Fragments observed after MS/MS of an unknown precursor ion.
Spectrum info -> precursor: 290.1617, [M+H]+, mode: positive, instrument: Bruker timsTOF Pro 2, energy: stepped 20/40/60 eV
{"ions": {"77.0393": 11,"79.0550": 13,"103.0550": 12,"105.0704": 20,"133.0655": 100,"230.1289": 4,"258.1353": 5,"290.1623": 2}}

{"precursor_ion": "C14H20N5O2+", "fragments": "258.1353 C13H16N5O+, 133.0655 C9H9O+, 105.0704 C8H9+, 103.0550 C8H7+, 79.0550 C6H7+, 77.0393 C6H5+", "neutral_losses": "CH4O (methanol) to 258.1353", "formula": "C14H19N5O2", "rdbe": "8", "groups": "amide, methoxy, benzene ring", "smiles": "CCc1ccc(C(=O)NC(C)(COC)c2nn[nH]n2)cc1", "name": "4-ethyl-N-[1-methoxy-2-(2H-1,2,3,4-tetrazol-5-yl)propan-2-yl]benzamide"}
